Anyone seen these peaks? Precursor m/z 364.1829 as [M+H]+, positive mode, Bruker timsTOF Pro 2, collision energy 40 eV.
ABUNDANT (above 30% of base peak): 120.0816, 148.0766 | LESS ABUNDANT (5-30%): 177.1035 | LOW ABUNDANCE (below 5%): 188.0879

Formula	C22H22FN3O
Groups	amide; tertiary amine; benzene ring; indole; aryl fluoride
Name	4-{[4-(6-fluoro-1H-indol-3-yl)-1,2,3,6-tetrahydropyridin-1-yl]methyl}-N-methylbenzamide
Smiles	C(=O)(NC)c1ccc(CN2CC=C(c3c[nH]c4cc(F)ccc34)CC2)cc1
